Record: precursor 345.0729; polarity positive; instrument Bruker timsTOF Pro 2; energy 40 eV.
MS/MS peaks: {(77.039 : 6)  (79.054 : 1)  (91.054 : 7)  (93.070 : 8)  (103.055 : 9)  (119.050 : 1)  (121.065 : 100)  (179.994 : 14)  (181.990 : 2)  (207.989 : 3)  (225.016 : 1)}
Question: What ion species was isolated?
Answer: [M+H]+
Question: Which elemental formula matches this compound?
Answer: C17H16N2O2S2
Question: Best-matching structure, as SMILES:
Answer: O=C(Cc1csc(-c2ccsc2)n1)NC1CCCc2occc21
